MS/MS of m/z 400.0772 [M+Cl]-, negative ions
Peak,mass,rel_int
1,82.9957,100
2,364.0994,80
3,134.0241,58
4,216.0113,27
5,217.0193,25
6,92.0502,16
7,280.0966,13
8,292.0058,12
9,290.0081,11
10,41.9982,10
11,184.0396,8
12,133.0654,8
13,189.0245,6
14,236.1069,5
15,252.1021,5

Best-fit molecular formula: C21H19NO3S
Label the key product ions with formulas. 364.0994 C21H18NO3S-; 134.0241 C7H4NO2-; 82.9957 C4H3S-
Are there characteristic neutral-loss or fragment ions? 41.9982 = cyanate
Structural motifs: amide, ketone, benzene ring, thiophene
What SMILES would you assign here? C(Oc1cccc(NC(=O)c2cccs2)c1)C(=O)c1ccc(C)c(C)c1
Which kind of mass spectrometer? Orbitrap ID-X, MSn scans merged into one pseudo-MS2
Which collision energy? NCE 15/20/40/60 merged
